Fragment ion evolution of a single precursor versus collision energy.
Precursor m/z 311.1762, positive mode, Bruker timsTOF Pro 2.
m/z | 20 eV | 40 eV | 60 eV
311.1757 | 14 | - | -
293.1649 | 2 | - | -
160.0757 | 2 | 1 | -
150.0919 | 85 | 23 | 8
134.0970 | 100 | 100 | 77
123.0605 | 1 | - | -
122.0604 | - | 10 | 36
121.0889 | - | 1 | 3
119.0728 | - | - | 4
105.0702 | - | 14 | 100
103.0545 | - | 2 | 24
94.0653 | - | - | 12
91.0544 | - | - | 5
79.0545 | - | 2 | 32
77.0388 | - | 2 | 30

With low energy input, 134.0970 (C9H12N+) is the prominent product ion; with high energy input, 105.0702 (C8H9+) is.
{"adduct": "[M+H]+", "formula": "C19H22N2O2", "smiles": "Cc1cccc(C)c1NCC(=O)N1CCCc2cccc(O)c21"}
